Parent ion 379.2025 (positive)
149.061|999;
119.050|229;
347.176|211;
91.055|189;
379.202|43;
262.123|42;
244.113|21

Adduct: [M+H]+
Candidate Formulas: C10H25F3N8O4 (+0.4 ppm), C23H26N2O3 (+2.3 ppm), C18H35ClN2S2 (+5.8 ppm), C16H23FN8O2 (+6.4 ppm); 62 CHNOPSFCl formulas within 10 ppm
Formula: C23H26N2O3
Precursor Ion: C23H27N2O3+
Fragments: 347.176 C22H23N2O2+, 149.061 C9H9O2+, 119.050 C8H7O+
Diagnostic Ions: 91.055 = benzyl/tropylium
Groups: amide; lactam; methoxy; benzene ring
Smiles: C(=O)(c1ccccc1COC)N1CC(CCN2CCCC2=O)c2ccccc21
Instrument: Bruker timsTOF Pro 2
Collision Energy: 20/40/60 eV combined
Ccs: 182.8
